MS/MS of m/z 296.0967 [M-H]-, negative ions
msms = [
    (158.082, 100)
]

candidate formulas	C12H13F2N5O2 (+0.8 ppm), C14H19NO4S (+1.7 ppm), C12H16FN5OS (-6.7 ppm), C14H20ClN3S (-9.0 ppm), C11H21Cl2N3O2 (+9.7 ppm); 32 CHNOPSFCl formulas within 10 ppm
formula	C14H19NO4S
fragments	158.082 C7H12NO3-
smiles	C(=O)(Cc1ccc(C)s1)N(CC(=O)O)C1CCOCC1
instrument	Bruker timsTOF Pro 2
collision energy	20 eV
ccs	176.2
